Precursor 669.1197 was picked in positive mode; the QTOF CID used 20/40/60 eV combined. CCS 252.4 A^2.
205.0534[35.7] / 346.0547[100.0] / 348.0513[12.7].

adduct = [2M+Na]+
formula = C15H17NO3S2
